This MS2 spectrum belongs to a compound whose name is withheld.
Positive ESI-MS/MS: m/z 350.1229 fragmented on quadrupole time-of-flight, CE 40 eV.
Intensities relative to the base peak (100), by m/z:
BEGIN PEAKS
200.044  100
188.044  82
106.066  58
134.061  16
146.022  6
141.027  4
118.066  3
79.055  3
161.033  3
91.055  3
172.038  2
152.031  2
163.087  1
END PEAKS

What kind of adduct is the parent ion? [M+H]+
Neutral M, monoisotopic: 349.1150
Precursor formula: C16H15F3N5O+
For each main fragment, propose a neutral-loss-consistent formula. 200.044 C8H5F3N3+, 188.044 C7H5F3N3+, 134.061 C8H8NO+
Which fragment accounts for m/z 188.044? C7H5F3N3+
Precursor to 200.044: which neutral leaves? C8H10N2O
From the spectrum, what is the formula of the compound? C16H14F3N5O
Sum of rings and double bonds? 11
What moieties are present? amide; secondary amine; benzene ring; pyridine; trifluoromethyl
Suggested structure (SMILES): NC(=O)C(NCc1nnc2ccc(C(F)(F)F)cn12)c1ccccc1
